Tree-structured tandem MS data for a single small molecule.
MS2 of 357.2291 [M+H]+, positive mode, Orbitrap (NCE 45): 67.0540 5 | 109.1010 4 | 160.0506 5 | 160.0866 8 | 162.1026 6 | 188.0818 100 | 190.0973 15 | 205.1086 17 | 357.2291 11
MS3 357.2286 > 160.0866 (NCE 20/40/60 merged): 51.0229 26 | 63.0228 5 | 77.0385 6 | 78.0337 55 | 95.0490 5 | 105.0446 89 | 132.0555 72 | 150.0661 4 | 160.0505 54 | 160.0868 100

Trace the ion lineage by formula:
C20H29N4O2+ -(C11H19NO2)-> C9H10N3+
Write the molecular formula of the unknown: C20H28N4O2. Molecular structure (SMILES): CCn1ncc2cc(C(=O)NC3CCC4(CCOCC4)CC3)c(C)nc21.
